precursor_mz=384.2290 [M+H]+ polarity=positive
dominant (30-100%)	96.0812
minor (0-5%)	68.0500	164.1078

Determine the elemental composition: C22H29N3O3. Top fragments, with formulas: 164.1078 C10H14NO+; 96.0812 C6H10N+; 68.0500 C4H6N+. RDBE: 10. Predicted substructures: amide, methoxy, aniline nitrogen, benzene ring, piperidine, piperazine, pyrrolidine. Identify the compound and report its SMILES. COc1ccccc1N1CCN(C(=O)C2C3CCC(C3)N2C(=O)C2CC2)CC1. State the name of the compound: 2-cyclopropanecarbonyl-3-[4-(2-methoxyphenyl)piperazine-1-carbonyl]-2-azabicyclo[2.2.1]heptane. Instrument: Bruker timsTOF Pro 2. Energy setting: 60 eV. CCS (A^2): 189.5.
